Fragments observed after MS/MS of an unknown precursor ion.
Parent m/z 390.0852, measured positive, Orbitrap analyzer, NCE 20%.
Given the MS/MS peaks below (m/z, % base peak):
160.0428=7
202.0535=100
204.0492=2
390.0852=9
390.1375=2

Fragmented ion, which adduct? [M+H]+
What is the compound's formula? C14H14F3N5O3S
Substructures: carboxylic acid, amide, thioether, piperidine, trifluoromethyl
Compound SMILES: O=C(O)C1CCN(C(=O)CSc2ccc3nnc(C(F)(F)F)n3n2)CC1
